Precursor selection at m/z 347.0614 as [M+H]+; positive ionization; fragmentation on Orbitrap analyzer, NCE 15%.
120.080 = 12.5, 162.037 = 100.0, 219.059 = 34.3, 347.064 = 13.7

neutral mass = 346.0543
formula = C17H15ClN2O2S
fragments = 219.059 C11H11N2OS+; 162.037 C9H8NS+; 120.080 C8H10N+
smiles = O=C(COc1ccccc1Cl)NC(=S)N1CCc2ccccc21
